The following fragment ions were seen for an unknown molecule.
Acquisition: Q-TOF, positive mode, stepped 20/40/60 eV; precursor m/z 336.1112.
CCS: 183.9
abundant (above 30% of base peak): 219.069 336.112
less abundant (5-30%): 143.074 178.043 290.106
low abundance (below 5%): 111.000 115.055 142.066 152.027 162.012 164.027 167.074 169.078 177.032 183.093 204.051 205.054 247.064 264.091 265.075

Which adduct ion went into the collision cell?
[M+H]+
Molecular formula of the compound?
C16H18ClN3O3
Annotation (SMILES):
Cc1nn(-c2ccc(Cl)cc2)c(C)c1CC(=O)NC(C)C(=O)O
